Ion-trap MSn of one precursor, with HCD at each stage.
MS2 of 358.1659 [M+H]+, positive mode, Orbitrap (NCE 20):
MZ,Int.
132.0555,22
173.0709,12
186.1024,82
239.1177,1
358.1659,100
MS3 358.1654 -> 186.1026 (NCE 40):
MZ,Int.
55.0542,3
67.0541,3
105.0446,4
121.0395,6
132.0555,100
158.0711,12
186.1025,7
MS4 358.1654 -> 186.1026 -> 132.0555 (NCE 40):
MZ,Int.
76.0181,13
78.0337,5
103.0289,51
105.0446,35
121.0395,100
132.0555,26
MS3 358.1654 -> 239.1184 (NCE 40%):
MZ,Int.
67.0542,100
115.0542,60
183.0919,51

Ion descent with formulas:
C21H20N5O+ -(C10H8N2O)-> C11H12N3+ -(C4H6)-> C7H6N3+
C21H20N5O+ -(C6H5N3)-> C15H15N2O+
Q: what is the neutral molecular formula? C21H19N5O. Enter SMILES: c1(=O)ccc(-c2ccccc2)nn1C1CCN(c2cc(C#N)ccn2)CC1.
